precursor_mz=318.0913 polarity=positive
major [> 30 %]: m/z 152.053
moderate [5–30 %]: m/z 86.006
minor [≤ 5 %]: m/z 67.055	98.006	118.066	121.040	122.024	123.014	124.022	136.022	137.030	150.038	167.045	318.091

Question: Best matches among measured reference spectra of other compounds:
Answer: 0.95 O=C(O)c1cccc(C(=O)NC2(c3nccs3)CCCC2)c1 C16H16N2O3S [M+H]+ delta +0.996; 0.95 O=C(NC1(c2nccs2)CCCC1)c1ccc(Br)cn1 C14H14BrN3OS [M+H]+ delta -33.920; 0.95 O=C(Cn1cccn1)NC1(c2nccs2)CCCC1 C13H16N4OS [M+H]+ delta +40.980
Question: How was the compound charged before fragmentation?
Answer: [M+H]+
Question: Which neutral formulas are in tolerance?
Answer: C15H15N3O3S (+1.9 ppm), C7H14ClF2N7O3 (+8.0 ppm), C15H12FN3O4 (+9.0 ppm), C8H20N3O6PS (+9.4 ppm); 59 CHNOPSFCl formulas within 10 ppm
Question: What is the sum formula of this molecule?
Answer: C15H15N3O3S
Question: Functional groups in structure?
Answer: carboxylic acid, amide, pyridine, thiazole
Question: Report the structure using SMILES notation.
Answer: O=C(O)c1cccc(C(=O)NC2(c3nccs3)CCCC2)n1
Question: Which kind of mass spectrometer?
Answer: Bruker timsTOF Pro 2
Question: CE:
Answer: 20/40/60 eV combined
